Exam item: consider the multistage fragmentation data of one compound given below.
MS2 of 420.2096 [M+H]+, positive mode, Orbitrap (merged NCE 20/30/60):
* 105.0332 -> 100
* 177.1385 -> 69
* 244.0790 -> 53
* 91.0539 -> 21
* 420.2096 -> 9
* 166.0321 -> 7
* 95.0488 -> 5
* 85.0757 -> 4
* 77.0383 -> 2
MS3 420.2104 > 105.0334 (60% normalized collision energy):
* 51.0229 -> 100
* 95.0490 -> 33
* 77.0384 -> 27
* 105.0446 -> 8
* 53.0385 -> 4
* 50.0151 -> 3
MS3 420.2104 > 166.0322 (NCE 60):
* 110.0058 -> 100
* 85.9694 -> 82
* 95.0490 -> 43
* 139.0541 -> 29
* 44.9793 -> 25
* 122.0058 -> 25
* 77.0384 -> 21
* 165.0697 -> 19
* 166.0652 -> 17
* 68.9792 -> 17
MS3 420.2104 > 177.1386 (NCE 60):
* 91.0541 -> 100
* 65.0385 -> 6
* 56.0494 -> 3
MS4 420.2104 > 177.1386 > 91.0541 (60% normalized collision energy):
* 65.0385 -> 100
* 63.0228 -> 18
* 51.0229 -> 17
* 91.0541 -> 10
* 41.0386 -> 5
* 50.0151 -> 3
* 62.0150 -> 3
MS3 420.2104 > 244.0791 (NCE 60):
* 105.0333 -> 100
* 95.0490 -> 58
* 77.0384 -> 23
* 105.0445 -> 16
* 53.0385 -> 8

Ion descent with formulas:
C25H30N3OS+ -(C18H25N3S)-> C7H5O+
C25H30N3OS+ -(C17H22N2)-> C8H8NOS+
C25H30N3OS+ -(C14H13NOS)-> C11H17N2+ -(C4H10N2)-> C7H7+
C25H30N3OS+ -(C11H16N2)-> C14H14NOS+
{"formula": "C25H29N3OS", "smiles": "c1ccc(C(=O)Nc2sc(CC)cc2CN2CCN(Cc3ccccc3)CC2)cc1"}
